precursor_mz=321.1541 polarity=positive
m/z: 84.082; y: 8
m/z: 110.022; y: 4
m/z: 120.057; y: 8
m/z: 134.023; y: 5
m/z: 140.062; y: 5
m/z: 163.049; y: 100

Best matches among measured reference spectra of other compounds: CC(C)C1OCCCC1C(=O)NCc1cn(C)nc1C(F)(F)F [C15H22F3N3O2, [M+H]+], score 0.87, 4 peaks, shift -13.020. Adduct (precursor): [M+H]+. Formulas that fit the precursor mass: C16H21FN4S (-0.9 ppm), C13H19F3N4O2 (+2.5 ppm), C12H21FN4O5 (-8.7 ppm), C13H25ClN4OS (+9.6 ppm); 32 CHNOPSFCl formulas within 10 ppm. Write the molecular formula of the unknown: C13H19F3N4O2. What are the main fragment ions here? 163.049 C6H6F3N2+, 140.062 C6H7FN3+, 84.082 C5H10N+. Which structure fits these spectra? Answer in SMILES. COC1(CNC(=O)NCc2cn(C)nc2C(F)(F)F)CCC1. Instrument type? Bruker timsTOF Pro 2. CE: 60 eV. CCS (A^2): 168.2.
